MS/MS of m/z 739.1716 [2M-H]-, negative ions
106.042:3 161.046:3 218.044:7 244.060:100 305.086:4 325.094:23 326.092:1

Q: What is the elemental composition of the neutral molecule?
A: C15H13F3N4O4
Q: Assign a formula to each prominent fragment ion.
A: 305.086 C14H11F2N4O2-
Q: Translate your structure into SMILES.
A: O=C(O)C1Cn2cnnc2CN1C(=O)c1ccc(OCC(F)(F)F)cc1
Q: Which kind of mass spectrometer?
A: Bruker timsTOF Pro 2
Q: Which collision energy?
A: 60 eV
Q: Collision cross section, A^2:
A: 254.4
